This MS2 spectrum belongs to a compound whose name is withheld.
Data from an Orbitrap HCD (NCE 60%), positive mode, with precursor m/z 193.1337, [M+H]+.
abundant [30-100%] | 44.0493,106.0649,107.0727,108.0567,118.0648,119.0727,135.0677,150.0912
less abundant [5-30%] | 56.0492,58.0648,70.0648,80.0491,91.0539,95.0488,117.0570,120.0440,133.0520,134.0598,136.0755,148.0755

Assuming [M+H]+, what neutral mass results? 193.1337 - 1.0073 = 192.1264 Da.
Within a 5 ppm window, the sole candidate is C11H16N2O (error +0.8 ppm, RDBE 5).
Major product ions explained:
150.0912 C9H12NO+, loss of C2H5N
148.0755 C9H10NO+, loss of C2H7N
135.0677 C8H9NO+, loss of C3H8N
119.0727 C8H9N+, loss of C3H8NO
118.0648 C8H8N+, loss of C3H9NO
108.0567 C7H8O+, loss of C4H9N2
107.0727 C7H9N+, loss of C4H8NO
106.0649 C7H8N+, loss of C4H9NO
44.0493 C2H6N+, loss of C9H11NO
Record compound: 1-(3-Methoxyphenyl)piperazine [C11H16N2O] COc1cccc(N2CCNCC2)c1
